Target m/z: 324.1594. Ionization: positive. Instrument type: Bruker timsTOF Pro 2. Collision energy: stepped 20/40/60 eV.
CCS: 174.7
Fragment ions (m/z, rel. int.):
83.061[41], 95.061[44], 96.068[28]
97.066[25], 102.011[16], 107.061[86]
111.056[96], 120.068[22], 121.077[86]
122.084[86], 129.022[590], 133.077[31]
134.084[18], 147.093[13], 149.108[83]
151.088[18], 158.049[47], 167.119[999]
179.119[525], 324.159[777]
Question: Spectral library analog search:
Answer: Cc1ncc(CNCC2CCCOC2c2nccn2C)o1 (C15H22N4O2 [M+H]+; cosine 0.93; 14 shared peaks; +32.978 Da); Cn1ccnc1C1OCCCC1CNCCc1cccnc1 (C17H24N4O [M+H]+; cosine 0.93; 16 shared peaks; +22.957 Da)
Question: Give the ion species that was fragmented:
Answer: [M+H]+
Question: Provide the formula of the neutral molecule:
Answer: C15H22ClN5O
Question: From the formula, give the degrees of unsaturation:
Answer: 7
Question: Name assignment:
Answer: [(4-chloro-1-methyl-1H-pyrazol-3-yl)methyl]({[(2R,3S)-2-(1-methyl-1H-imidazol-2-yl)oxan-3-yl]methyl})amine
Question: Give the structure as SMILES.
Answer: Cn1cc(Cl)c(CNCC2CCCOC2c2nccn2C)n1
